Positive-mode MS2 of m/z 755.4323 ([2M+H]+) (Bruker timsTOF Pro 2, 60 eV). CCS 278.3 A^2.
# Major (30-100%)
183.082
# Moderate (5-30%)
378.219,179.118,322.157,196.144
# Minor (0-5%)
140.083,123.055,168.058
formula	C20H28FN3O3
smiles	c1(OC)cc(F)c(C(C)NC(=O)c2cnn(CC(C)C)c2CC)cc1OC
